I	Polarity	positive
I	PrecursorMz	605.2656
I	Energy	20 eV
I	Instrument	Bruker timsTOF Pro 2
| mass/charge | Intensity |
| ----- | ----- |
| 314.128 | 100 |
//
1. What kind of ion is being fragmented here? [2M+Na]+
2. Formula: C15H18FN3O2
3. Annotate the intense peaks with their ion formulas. 314.128 C15H18FN3NaO2+
